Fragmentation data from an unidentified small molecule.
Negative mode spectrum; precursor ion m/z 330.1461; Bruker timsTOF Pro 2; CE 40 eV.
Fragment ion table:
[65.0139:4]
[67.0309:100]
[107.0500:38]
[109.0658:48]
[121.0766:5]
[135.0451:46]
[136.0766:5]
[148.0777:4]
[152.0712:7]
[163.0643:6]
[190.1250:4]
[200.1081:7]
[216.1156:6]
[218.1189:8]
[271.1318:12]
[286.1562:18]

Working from [M-H]-: M = 330.1461 + 1.0073 = 331.1534 Da.
My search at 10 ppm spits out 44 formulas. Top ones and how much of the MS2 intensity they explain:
C17H21N3O4 +0.5 ppm, 100%
C10H21N9O2S -1.6 ppm, 100%
C13H17N9O2 +8.6 ppm, 100%
Explained-intensity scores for C17H21N3O4 and C13H17N9O2 are indistinguishable; the molecular formula is C17H21N3O4 (+0.5 ppm, RDBE 9).
Explained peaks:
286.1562 C16H20N3O2-, loss of carbon dioxide (CO2)
135.0451 C8H7O2-, loss of C9H13N3O2
109.0658 C7H9O-, loss of C10H11N3O3
107.0500 C7H7O-, loss of C10H13N3O3
67.0309 C3H3N2-, loss of C14H17NO4
Solution: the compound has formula C17H21N3O4 and SMILES CC(C)c1occc1C(=O)N1CCC(n2cc(C(=O)O)cn2)CC1.
